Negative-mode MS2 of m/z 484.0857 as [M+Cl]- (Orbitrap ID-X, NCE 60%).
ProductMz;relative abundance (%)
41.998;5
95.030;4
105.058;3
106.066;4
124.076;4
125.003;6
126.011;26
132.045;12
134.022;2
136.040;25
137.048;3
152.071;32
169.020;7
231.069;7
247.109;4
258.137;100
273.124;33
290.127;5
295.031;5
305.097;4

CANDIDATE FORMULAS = C30H15N3O2 (-0.3 ppm), C15H29Cl2N3O6S (+2.0 ppm), C21H24ClN3O4S (-2.9 ppm), C14H24Cl2F3N7S (+4.4 ppm); 142 CHNOPSFCl formulas within 5 ppm
FORMULA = C21H24ClN3O4S
DIAGNOSTIC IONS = 41.998 = cyanate
GROUPS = amide; lactam; aniline nitrogen; sulfonamide; benzene ring; aryl chloride
SMILES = CCC1CC(C(=O)Nc2ccc(C)c(S(=O)(=O)Nc3ccc(Cl)cc3)c2)CC(=O)N1
